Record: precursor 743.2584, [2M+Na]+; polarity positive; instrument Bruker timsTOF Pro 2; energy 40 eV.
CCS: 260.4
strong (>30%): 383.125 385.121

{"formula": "C18H21ClN4O2", "precursor_ion": "C36H42Cl2N8NaO4+"}
